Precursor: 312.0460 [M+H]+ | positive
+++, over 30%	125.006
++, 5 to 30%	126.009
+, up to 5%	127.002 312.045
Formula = C14H14ClNO3S
Fragments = 125.006 C6H5OS+
Groups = amide; methoxy; benzene ring; thiophene; aryl chloride
Smiles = COc1cc(OC)c(NC(=O)c2ccc(C)s2)cc1Cl
Instrument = Bruker timsTOF Pro 2
Collision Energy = 20 eV
Ccs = 169.5
